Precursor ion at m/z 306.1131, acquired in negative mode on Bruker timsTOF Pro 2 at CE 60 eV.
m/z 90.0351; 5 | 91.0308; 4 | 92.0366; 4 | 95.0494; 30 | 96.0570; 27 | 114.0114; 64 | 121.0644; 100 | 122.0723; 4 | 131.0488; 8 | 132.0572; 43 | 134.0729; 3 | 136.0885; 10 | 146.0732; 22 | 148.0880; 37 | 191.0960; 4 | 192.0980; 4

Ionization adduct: [M-H]-
Formulas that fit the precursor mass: C14H18ClN5O (+1.3 ppm), C13H23Cl2N3O (-4.7 ppm), C16H18FNO4 (-5.2 ppm); 39 CHNOPSFCl formulas within 10 ppm
What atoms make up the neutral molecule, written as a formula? C14H18ClN5O
Annotated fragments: 148.0880 C8H10N3-; 146.0732 C8H8N3-; 136.0885 C7H10N3-; 132.0572 C7H6N3-; 114.0114 C5H5ClN-; 96.0570 C4H6N3-; 95.0494 C6H7O-; 90.0351 C6H4N-
Output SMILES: Cc1nc(C2CCCCN2C(=O)c2cc(Cl)cn2C)n[nH]1
